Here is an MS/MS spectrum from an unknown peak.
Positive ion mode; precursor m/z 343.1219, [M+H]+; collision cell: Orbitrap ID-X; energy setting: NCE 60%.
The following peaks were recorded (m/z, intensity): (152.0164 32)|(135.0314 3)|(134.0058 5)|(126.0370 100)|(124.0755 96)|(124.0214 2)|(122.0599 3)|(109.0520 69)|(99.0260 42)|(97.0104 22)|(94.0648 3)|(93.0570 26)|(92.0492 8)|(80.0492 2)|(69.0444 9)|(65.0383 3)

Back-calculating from [M+H]+, 343.1219 - 1.0073 yields a neutral mass of 342.1146 Da.
Considering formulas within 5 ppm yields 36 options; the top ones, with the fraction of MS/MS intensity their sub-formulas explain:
C17H18N4O2S -1.2 ppm, 100%
C9H20ClFN8OS -2.1 ppm, 91%
C12H18F4N4OS +2.6 ppm, 98%
C10H15FN10OS +3.3 ppm, 100%
C14H19FN4O3S -4.6 ppm, 100%
Tie-break: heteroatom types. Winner C17H18N4O2S (-1.2 ppm, RDBE 11); runner-up C10H15FN10OS needs more element kinds.
Fragments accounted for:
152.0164 C7H6NOS+, loss of C10H13N3O
126.0370 C6H8NS+, loss of C11H11N3O2
124.0755 C7H10NO+, loss of C10H9N3OS
109.0520 C6H7NO+, loss of C11H12N3OS
99.0260 C5H7S+, loss of C12H12N4O2
The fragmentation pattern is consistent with COc1ccccc1NC(=O)NCC(c1cccs1)n1cccn1, formula C17H18N4O2S.
